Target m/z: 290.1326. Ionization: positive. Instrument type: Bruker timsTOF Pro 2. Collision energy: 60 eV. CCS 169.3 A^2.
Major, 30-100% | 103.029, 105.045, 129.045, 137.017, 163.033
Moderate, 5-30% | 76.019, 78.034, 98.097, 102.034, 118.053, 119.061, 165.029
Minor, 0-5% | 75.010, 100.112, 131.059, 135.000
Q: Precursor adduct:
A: [M+H]+
Q: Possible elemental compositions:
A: C15H19N3OS (+1.5 ppm), C10H14F3N7 (-3.3 ppm), C12H17F6N (-4.1 ppm), C13H24NO2PS (-4.2 ppm), C14H24ClNOS (-4.8 ppm); 26 CHNOPSFCl formulas within 10 ppm
Q: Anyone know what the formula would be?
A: C15H19N3OS
Q: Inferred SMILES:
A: CC(Sc1cc(C#N)ccn1)C(=O)N1CCCCCC1
